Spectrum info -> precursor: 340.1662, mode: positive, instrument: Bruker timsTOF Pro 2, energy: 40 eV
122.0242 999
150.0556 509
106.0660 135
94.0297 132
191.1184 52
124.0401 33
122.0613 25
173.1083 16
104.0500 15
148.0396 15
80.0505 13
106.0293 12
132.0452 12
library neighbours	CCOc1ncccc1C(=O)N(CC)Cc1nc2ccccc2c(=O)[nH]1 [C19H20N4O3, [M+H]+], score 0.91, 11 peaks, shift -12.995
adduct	[M+H]+
formula	C19H21N3O3
smiles	CCOc1ncccc1C(=O)N(C)C1CCN(c2ccccc2)C1=O
